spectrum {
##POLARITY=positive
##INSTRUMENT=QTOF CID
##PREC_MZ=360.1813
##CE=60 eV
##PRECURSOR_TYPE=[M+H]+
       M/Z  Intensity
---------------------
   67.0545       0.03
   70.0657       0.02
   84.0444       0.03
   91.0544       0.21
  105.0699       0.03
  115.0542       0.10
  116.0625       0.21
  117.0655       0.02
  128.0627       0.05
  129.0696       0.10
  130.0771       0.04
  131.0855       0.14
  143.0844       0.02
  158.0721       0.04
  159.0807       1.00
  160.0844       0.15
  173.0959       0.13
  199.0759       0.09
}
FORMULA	C20H25NO5
SMILES	o1cc(CC(=O)N(CCC(=O)O)C2CCOCC2)c2cc(C)c(C)cc12
NAME	3-[2-(5,6-dimethyl-1-benzofuran-3-yl)-N-(oxan-4-yl)acetamido]propanoic acid
